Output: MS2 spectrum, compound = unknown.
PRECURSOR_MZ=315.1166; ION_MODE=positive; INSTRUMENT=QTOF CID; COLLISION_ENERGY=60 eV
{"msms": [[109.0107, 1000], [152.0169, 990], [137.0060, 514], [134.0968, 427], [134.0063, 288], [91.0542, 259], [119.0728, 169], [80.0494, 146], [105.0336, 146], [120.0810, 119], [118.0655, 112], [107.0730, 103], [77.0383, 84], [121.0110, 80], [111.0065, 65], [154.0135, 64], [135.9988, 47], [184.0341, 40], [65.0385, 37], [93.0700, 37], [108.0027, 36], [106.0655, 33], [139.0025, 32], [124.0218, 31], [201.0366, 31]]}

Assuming [M+H]+, what neutral mass results? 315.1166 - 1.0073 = 314.1093 Da.
Formula: C17H18N2O2S, +1.4 ppm, RDBE 10 (one of 52 candidates at 10 ppm).
Which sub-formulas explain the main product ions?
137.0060 C7H5OS+, loss of C10H14N2O
134.0063 C7H4NS+, loss of C10H15NO2
120.0810 C8H10N+, loss of C9H9NO2S
119.0728 C8H9N+, loss of C9H10NO2S
109.0107 C6H5S+, loss of C11H14N2O2
105.0336 C7H5O+, loss of C10H14N2OS; benzoyl
91.0542 C7H7+, loss of C10H12N2O2S
Putative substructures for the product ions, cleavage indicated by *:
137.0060 *Sc1ccccc1C(*)=O
120.0810 *N(C)c1cccc(C)c1
119.0728 *N(C)c1cccc(C)c1
109.0107 *Sc1ccccc1*
In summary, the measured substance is Cc1cccc(N(C)C(=O)c2ccccc2SCC(N)=O)c1, of composition C17H18N2O2S.
